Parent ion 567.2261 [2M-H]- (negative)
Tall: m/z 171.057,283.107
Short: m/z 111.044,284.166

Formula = C16H16N2O3
Fragments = 283.107 C16H15N2O3-, 171.057 C10H7N2O-, 111.044 C6H7O2-
Rdbe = 10
Smiles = O=C(O)CC(NC(=O)c1ccc2ncccc2c1)C1CC1
Name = 3-cyclopropyl-3-[(quinolin-6-yl)formamido]propanoic acid
Instrument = Bruker timsTOF Pro 2
Collision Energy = 40 eV
Ccs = 228.8
